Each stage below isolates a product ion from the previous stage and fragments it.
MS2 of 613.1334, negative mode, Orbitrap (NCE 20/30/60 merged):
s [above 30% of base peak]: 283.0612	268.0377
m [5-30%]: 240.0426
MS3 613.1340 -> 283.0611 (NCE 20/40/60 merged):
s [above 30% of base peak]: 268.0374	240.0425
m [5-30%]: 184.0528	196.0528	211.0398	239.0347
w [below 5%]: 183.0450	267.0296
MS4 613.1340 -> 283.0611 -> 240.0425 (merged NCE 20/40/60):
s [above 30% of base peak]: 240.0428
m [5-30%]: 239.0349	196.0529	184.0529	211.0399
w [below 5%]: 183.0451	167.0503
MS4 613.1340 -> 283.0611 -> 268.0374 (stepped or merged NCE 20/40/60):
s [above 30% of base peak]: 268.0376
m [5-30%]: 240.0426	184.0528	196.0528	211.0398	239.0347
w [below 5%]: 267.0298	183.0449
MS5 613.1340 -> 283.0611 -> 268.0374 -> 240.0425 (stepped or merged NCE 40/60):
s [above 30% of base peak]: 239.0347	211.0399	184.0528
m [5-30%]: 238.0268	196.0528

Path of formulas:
C27H30ClO14- -(C11H19ClO9)-> C16H11O5- -(C2H3O)-> C14H8O4-
C27H30ClO14- -(C11H19ClO9)-> C16H11O5- -(CH3)-> C15H8O5- -(CO)-> C14H8O4-
Determine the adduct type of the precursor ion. [M+Cl]-. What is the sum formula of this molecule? C27H30O14. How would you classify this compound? Phenylpropanoids and polyketides > Isoflavonoids. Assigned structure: O1CC(O)C(O)C(O)C1OCC1OC(Oc2cc3occ(-c4ccc(O)cc4)c(=O)c3cc2OC)C(O)C(O)C1O. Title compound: 6''-O-xylosyl-glycitin.
